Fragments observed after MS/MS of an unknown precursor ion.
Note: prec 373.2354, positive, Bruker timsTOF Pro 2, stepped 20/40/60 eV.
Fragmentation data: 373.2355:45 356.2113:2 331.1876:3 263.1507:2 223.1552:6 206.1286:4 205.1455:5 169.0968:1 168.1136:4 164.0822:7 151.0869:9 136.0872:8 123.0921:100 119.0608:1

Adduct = [M+H]+
Neutral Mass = 372.2274
Precursor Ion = C19H29N6O2+
Fragments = 223.1552 C11H19N4O+, 164.0822 C8H10N3O+, 151.0869 C8H11N2O+, 136.0872 C7H10N3+, 123.0921 C7H11N2+
Formula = C19H28N6O2
Rdbe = 9
Groups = amide, lactam, pyrazole
Smiles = C(C)(C)n1nccc1C1NC(=O)CCC1NC(=O)Cc1c(C)nn(C)c1C
